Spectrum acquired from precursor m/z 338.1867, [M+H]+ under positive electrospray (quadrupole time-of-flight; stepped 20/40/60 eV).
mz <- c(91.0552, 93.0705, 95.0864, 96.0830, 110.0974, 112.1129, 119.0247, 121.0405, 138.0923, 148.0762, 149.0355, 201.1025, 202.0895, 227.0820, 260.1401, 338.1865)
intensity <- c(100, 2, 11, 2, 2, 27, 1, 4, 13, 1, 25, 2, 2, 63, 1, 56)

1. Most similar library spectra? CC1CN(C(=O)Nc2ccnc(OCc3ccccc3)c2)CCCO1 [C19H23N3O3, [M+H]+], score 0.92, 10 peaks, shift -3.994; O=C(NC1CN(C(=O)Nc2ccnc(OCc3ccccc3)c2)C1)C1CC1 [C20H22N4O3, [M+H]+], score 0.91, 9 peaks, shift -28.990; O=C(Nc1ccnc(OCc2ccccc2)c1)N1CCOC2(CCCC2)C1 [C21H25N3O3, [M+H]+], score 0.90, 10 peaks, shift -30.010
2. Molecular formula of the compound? C20H23N3O2
3. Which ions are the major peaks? 227.0820 C13H11N2O2+; 149.0355 C7H5N2O2+; 138.0923 C8H12NO+; 112.1129 C7H14N+; 91.0552 C7H7+
4. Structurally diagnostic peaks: 91.0552 = benzyl/tropylium
5. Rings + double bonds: 11
6. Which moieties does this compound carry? urea; benzene ring; pyridine; piperidine
7. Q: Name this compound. N-[2-(benzyloxy)pyridin-4-yl]-5-azaspiro[2.5]octane-5-carboxamide
8. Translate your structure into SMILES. O=C(Nc1ccnc(OCc2ccccc2)c1)N1CCCC2(CC2)C1
